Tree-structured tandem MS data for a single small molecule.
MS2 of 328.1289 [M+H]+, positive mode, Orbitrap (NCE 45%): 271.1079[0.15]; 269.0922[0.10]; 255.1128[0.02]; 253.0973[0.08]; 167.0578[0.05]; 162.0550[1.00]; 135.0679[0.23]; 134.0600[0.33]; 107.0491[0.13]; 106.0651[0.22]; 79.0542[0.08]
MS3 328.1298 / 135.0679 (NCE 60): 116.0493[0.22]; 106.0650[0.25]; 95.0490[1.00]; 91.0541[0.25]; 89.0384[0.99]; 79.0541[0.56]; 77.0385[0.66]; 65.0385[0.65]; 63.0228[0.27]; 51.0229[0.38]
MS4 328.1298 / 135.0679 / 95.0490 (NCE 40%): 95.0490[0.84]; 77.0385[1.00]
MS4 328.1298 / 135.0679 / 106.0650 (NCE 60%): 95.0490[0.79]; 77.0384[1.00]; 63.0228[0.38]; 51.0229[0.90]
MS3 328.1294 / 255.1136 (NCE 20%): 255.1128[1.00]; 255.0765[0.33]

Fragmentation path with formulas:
C17H18N3O4+, minus C9H9N2O3 gives C8H9NO+, minus C2H2N gives C6H7O+
C17H18N3O4+, minus C9H9N2O3 gives C8H9NO+, minus CHO gives C7H8N+
C17H18N3O4+, minus C2H3NO2 gives C15H15N2O2+
Q: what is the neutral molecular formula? C17H17N3O4. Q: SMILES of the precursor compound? NC(=O)COc1ccc(NC(=O)c2cc(C3CC3)[nH]c(=O)c2)cc1.
